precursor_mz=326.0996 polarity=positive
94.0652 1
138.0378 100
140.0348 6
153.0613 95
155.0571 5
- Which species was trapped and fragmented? [M+H]+
- Formulas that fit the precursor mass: C8H18F3N3O5S (+1.2 ppm), C14H19N3O2S2 (+1.4 ppm), C12H21FNO4PS (+3.2 ppm), C10H20Cl2F3N3O (-3.8 ppm); 62 CHNOPSFCl formulas within 10 ppm
- Neutral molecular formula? C14H19N3O2S2
- Moieties: aniline nitrogen, sulfonamide, thioether, benzene ring, imidazole
- Library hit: N-methyl-N-[4-(methylsulfanyl)phenyl]-1-(propan-2-yl)-1H-imidazole-4-sulfonamide
- Elucidated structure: CN(c1ccc(SC)cc1)S(=O)(=O)c1cn(C(C)C)cn1
- Instrument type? Bruker timsTOF Pro 2
- Energy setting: 40 eV
- CCS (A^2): 176.6
